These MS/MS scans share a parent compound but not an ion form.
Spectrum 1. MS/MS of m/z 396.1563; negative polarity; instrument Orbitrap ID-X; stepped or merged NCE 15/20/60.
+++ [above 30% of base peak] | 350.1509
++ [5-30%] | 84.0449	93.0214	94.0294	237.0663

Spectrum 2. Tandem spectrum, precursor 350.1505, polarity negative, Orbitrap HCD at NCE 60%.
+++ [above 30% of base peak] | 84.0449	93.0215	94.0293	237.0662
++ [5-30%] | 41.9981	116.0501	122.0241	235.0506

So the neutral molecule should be 351.1581 from 396.1563 as [M+HCOO]-; 351.1578 from 350.1505 as [M-H]-.
What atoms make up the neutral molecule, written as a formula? C20H21N3O3
Note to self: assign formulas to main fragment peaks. from the [M-H]- precursor, 237.0662 C14H9N2O2-; 116.0501 C8H6N-; 94.0293 C5H4NO-; 93.0215 C5H3NO-; 84.0449 C4H6NO-
Inferred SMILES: O=C1CCCN1CCC1CN(C(=O)c2cc[nH]c(=O)c2)c2ccccc21
